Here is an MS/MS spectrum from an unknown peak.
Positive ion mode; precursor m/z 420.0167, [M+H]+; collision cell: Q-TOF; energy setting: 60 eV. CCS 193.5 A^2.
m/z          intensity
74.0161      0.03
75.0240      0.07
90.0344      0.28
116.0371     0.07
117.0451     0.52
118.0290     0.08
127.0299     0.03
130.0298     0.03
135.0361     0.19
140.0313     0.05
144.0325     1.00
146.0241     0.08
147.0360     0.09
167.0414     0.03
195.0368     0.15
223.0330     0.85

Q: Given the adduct [M+H]+, what is the neutral mass? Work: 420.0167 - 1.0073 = 419.0094 Da.
Allowing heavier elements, C18H12BrF2N3O2 fits at +3.2 ppm (RDBE 13).
Explained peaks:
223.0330 C10H5F2N2O2+, loss of C8H8BrN
195.0368 C9H5F2N2O+, loss of C9H8BrNO
118.0290 C7H4NO+, loss of C11H9BrF2N2O
117.0451 C7H5N2+, loss of C11H8BrF2NO2
116.0371 C7H4N2+, loss of C11H9BrF2NO2
Which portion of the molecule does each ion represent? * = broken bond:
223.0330 *C(=O)c1ccc(-c2noc(C(F)F)n2)cc1
195.0368 *c1ccc(-c2noc(C(F)F)n2)cc1
These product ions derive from c1(-c2ccc(C(=O)N3CCc4ccc(Br)cc43)cc2)noc(C(F)F)n1, molecular formula C18H12BrF2N3O2.
